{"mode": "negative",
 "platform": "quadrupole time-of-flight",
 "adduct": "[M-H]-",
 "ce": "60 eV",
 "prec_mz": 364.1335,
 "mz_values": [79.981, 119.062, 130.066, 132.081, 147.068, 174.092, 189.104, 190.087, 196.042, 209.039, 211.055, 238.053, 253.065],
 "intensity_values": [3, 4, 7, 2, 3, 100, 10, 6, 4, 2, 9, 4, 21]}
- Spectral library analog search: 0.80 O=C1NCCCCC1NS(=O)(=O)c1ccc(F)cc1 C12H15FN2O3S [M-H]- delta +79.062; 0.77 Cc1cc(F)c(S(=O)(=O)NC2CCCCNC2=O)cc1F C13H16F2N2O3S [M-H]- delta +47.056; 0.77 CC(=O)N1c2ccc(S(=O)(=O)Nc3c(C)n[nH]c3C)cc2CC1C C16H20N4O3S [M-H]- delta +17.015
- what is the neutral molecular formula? C17H23N3O4S
- Main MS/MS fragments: 253.065 C11H13N2O3S-; 211.055 C9H11N2O2S-; 174.092 C11H12NO-
- The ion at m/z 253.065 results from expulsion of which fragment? C6H9NO
- Annotated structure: CC(=O)N1CCCc2cc(S(=O)(=O)NC3CCCCNC3=O)ccc21
